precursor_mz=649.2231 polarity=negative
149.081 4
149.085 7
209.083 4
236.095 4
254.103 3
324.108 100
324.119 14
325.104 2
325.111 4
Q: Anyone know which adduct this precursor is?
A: [2M-H]-
Q: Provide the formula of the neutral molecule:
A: C14H14F3N5O
Q: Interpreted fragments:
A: 324.108 C14H13F3N5O-
Q: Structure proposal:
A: N1(C(=O)c2ncccc2C(F)(F)F)CCCC(c2nnc[nH]2)C1
Q: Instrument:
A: Bruker timsTOF Pro 2
Q: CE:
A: stepped 20/40/60 eV
Q: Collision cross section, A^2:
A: 227.0
